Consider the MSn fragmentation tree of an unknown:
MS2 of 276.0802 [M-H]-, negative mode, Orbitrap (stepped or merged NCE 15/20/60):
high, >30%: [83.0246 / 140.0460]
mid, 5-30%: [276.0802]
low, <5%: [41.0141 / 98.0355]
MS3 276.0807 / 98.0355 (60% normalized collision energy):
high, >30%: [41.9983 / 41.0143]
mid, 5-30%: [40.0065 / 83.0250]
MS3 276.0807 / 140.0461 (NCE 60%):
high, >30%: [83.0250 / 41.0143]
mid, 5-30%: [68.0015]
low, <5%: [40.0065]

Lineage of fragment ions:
C13H14N3O2S-, minus C10H10OS gives C3H4N3O-
C13H14N3O2S-, minus C8H8S gives C5H6N3O2-
Formula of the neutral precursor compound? C13H15N3O2S. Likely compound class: Benzenoids > Benzene and substituted derivatives. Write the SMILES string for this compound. CC(=O)NC1=NN(C(C)=O)C(C)(c2ccccc2)S1.
